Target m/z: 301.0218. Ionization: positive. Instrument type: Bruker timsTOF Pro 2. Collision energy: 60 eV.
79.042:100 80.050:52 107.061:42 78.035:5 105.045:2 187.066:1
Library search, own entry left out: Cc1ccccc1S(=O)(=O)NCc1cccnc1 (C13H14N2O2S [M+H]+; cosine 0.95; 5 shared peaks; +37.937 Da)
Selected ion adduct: [M+H]+
Exact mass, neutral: 300.0136
Candidate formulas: C14H14Cl2OS (+0.9 ppm), C8H12O10S (-2.0 ppm), C12H10ClFN2O2S (+3.2 ppm), C12H4N4O6 (+4.8 ppm), C8H8F4N4S2 (+6.2 ppm); 78 CHNOPSFCl formulas within 10 ppm
MolecularFormula: C12H10ClFN2O2S
Deduced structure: CN(c1ccccn1)S(=O)(=O)c1ccc(F)cc1Cl
